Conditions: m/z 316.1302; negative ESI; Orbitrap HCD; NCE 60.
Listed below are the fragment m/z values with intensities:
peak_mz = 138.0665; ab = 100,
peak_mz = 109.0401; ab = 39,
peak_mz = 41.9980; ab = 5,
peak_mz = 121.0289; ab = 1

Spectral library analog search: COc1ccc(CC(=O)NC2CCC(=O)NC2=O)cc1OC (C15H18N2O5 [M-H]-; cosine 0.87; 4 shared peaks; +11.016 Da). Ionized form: [M-H]-. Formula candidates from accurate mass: C16H19N3O4 (-0.3 ppm), C8H21ClFN7O3 (-1.2 ppm), C12H23F3NO3P (+2.2 ppm); 19 CHNOPSFCl formulas within 5 ppm. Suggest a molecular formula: C16H19N3O4. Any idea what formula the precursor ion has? C16H18N3O4-. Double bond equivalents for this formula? 9. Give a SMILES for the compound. O(C)c1cc(CC(=O)NCc2nc(=O)cc(C)[nH]2)ccc1OC.
